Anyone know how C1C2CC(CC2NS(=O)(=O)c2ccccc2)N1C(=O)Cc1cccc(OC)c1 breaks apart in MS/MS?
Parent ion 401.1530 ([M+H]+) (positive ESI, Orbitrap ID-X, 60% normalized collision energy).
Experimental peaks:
strong (>30%): 121.0642 [C8H9O+]
medium (5-30%): 67.0537 [C5H7+] 68.0491 [C4H6N+] 70.0645 [C4H8N+] 95.0488 [C6H7O+] 96.0802 [C6H10N+] 141.0002 [C6H5O2S+] 253.1000 [C12H17N2O2S+]
